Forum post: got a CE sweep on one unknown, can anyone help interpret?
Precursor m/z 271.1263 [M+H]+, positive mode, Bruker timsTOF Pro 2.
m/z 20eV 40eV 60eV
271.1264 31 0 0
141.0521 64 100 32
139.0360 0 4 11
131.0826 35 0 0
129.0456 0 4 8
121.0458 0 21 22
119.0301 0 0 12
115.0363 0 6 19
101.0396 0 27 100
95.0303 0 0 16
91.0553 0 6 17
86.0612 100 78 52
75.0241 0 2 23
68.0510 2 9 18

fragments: 141.0521 C8H7F2+, 139.0360 C8H5F2+, 131.0826 C5H11N2O2+, 115.0363 C6H5F2+, 86.0612 C4H8NO+, 68.0510 C4H6N+
formula: C13H16F2N2O2
name: N-[1-(3,4-difluorophenyl)ethyl]-4-hydroxypyrrolidine-2-carboxamide
smiles: C1NC(C(=O)NC(C)c2ccc(F)c(F)c2)CC1O
